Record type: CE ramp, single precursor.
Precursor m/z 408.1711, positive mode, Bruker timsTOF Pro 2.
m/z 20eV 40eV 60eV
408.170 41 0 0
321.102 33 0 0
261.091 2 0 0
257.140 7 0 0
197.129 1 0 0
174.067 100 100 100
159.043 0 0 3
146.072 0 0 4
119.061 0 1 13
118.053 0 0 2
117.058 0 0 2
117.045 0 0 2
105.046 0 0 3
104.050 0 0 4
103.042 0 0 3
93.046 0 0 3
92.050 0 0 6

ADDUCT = [M+H]+
FORMULA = C18H25N5O4S
SMILES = Cn1ncc(C(=O)N2CCCC(S(=O)(=O)N3CCOCC3)C2)c1-n1cccc1
